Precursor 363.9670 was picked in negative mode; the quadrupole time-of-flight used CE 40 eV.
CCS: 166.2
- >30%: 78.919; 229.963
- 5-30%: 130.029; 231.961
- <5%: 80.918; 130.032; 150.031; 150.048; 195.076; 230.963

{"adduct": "[M-H]-", "precursor_ion": "C12H12BrFNO4S-", "fragments": "229.963 C8H6BrFNO-; 130.032 C5H8NOS-; 130.029 C8H4NO-; 78.919 Br-", "diagnostic_ions": "78.919 = bromide", "formula": "C12H13BrFNO4S", "smiles": "CC(C(=O)N1CCOc2cc(F)c(Br)cc21)S(C)(=O)=O"}
